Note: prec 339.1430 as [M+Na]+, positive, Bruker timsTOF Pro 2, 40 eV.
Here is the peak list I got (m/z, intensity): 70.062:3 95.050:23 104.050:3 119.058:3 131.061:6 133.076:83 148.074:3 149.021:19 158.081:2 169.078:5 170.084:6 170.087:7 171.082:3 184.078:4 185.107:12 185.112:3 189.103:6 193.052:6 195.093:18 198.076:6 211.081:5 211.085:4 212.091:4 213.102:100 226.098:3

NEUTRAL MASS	316.1535
FORMULA	C16H20N4O3
RDBE	9
SMILES	COCCc1noc(CN2CC(C)C(=O)Nc3ccccc32)n1
